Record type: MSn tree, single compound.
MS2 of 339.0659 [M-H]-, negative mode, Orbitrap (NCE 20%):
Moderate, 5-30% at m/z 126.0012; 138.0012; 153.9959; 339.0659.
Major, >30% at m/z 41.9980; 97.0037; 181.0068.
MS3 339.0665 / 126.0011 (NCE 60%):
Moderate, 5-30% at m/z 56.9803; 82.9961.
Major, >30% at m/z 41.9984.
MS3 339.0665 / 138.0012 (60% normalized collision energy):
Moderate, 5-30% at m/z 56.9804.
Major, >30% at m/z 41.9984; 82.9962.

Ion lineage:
C15H11N6O2S-, minus C10H7N5O gives C5H4NOS-
C15H11N6O2S-, minus C9H7N5O gives C6H4NOS-
Proposed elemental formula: C15H12N6O2S. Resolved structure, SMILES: Cn1nnc2ccc(-c3noc(CNC(=O)c4cccs4)n3)cc21. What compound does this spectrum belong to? N-{[3-(1-methyl-1H-1,2,3-benzotriazol-6-yl)-1,2,4-oxadiazol-5-yl]methyl}thiophene-2-carboxamide.
